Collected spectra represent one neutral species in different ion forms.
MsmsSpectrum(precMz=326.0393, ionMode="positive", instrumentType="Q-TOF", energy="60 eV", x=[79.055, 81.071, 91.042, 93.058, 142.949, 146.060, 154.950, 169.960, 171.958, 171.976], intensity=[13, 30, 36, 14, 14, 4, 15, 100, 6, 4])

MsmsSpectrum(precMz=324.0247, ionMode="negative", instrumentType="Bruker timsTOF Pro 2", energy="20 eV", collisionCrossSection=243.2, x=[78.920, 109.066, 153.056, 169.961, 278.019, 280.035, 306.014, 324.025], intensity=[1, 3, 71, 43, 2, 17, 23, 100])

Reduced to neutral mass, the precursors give 325.0320 from 326.0393 as [M+H]+; 325.0320 from 324.0247 as [M-H]-.
1. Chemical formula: C14H16BrNO3
2. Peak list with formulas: from the [M-H]- precursor, 306.014 C14H13BrNO2-, 280.035 C13H15BrNO-, 169.961 C6H5BrN-, 153.056 C8H9O3-, 109.066 C7H9O-
3. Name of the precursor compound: 2-[(4-bromophenyl)carbamoyl]cyclohexane-1-carboxylic acid
4. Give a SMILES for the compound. O=C(O)C1CCCCC1C(=O)Nc1ccc(Br)cc1
